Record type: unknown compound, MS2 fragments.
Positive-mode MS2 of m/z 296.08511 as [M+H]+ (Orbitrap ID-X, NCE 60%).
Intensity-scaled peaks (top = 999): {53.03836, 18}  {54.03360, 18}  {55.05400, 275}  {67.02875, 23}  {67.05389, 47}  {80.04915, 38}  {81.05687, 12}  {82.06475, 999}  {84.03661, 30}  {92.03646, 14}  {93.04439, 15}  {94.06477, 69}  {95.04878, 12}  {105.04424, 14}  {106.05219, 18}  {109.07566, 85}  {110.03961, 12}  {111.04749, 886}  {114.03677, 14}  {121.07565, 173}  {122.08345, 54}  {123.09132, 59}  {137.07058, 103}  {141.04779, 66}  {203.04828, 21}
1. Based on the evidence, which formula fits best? C13H14FN3O2S
2. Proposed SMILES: O=S(=O)(Nc1ccc(F)cc1)c1cn2c(n1)CCCC2
